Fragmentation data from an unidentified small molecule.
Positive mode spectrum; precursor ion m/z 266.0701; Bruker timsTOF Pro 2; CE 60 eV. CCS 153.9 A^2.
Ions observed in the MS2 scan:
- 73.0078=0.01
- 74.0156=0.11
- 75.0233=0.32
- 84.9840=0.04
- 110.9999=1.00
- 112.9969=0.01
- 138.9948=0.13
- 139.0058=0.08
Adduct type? [M+H]+
Predicted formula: C12H12ClN3O2
Which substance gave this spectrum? 2-chloro-N-methyl-N-[(5-methyl-1,2,4-oxadiazol-3-yl)methyl]benzamide
Structure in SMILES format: c1ccc(Cl)c(C(=O)N(C)Cc2noc(C)n2)c1
